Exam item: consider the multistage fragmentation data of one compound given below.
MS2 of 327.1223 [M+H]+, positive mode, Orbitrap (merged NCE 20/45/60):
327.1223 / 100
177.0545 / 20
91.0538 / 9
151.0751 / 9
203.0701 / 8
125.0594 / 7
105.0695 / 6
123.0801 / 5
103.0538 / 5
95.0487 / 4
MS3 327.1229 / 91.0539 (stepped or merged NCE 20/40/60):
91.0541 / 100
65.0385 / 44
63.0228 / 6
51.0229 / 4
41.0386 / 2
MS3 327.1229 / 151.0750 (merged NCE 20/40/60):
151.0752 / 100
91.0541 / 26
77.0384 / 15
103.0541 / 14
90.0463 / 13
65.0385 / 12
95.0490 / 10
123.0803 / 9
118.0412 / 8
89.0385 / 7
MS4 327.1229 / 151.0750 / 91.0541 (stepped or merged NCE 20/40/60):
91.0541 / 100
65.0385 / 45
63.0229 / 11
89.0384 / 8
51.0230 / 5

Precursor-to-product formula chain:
C19H19O5+, minus C12H12O5 gives C7H7+
C19H19O5+, minus C10H8O3 gives C9H11O2+, minus C2H4O2 gives C7H7+
Determine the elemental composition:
C19H18O5
Predicted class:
Phenylpropanoids and polyketides / Coumarins and derivatives
Inferred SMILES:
COc1cccc(OCCOc2ccc3c(C)cc(=O)oc3c2)c1
